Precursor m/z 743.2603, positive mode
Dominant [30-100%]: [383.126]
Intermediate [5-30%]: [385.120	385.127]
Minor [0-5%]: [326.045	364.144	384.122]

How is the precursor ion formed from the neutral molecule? [2M+Na]+. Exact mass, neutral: 360.1353. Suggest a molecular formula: C18H21ClN4O2. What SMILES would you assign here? CNC(=O)C1CCCN(C(=O)c2nn(-c3ccccc3Cl)cc2C)C1. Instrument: Bruker timsTOF Pro 2. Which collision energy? 40 eV. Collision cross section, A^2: 247.6.
